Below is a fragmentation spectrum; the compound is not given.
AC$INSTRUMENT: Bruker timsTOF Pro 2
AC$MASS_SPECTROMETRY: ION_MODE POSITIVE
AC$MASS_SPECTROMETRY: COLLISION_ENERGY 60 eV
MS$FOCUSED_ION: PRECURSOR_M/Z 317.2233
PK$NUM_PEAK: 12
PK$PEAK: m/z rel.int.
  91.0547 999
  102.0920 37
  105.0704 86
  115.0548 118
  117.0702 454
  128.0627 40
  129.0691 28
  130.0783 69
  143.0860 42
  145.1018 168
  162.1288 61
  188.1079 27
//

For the [M+H]+ case the neutral comes to 317.2233 - 1.0073 = 316.2160 Da.
Note: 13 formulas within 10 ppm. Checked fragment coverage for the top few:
C19H28N2O2 +3.0 ppm, 99%
C14H26F2N6 -8.5 ppm, 61%
C24H28 -9.7 ppm, 93%
Since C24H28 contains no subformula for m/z 162.1288, and C19H28N2O2 yields C11H16N+, the latter is preferred.
Record: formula C19H28N2O2; mass accuracy +3.0 ppm; RDBE 7; chosen by fragment support.
The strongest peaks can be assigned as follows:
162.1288 C11H16N+, loss of C8H13NO2
145.1018 C11H13+, loss of C8H16N2O2
130.0783 C10H10+, loss of C9H19N2O2
117.0702 C9H9+, loss of C10H20N2O2
115.0548 C9H7+, loss of C10H22N2O2
105.0704 C8H9+, loss of C11H20N2O2
91.0547 C7H7+, loss of C12H22N2O2; benzyl/tropylium
Bond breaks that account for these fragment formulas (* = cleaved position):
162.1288 *N1CCCC1Cc1ccccc1
145.1018 *CCCC(*)Cc1ccccc1
130.0783 *CCC(*)Cc1ccccc1
117.0702 *CC(*)Cc1ccccc1
Our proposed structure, C1CC(Cc2ccccc2)N(C(=O)CCNC(=O)C(C)(C)C)C1, matches the formula C19H28N2O2.
